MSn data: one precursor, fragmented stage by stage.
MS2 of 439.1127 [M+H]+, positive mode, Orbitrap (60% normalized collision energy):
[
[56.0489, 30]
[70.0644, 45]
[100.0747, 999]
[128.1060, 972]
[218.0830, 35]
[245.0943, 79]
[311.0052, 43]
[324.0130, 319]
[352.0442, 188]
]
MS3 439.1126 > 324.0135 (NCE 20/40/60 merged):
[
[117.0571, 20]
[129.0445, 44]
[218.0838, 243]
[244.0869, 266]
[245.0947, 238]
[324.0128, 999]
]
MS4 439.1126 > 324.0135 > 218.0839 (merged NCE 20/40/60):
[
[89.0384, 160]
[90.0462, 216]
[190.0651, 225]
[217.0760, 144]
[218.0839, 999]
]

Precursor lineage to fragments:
C22H24BrN4O+ -(C6H13NO)-> C16H11BrN3+
Formula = C22H23BrN4O
Name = 2-(4-bromophenyl)-1-[3-(4-morpholinyl)propyl]-1H-imidazo[1,2-a]benzimidazole
Smiles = Brc1ccc(-c2cn3c4ccccc4nc3n2CCCN2CCOCC2)cc1
